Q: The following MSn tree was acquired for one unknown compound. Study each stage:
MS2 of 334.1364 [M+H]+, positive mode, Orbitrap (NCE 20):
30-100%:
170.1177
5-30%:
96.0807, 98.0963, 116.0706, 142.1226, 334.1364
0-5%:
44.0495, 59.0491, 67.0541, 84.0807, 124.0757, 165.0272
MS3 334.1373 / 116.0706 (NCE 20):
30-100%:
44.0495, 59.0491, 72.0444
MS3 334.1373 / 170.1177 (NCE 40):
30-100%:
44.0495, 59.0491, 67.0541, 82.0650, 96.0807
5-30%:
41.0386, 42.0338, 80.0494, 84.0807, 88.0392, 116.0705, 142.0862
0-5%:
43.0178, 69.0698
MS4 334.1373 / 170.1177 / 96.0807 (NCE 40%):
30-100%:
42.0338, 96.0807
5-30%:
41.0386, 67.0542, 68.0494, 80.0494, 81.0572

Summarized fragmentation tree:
C14H19F3N3O3+, minus C9H9F3N2O gives C5H10NO2+
C14H19F3N3O3+, minus C5H3F3N2O gives C9H16NO2+, minus C3H6O2 gives C6H10N+
- What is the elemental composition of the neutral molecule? C14H18F3N3O3
- In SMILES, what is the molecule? CCOCC(=O)N1CCC(Oc2nccc(C(F)(F)F)n2)CC1
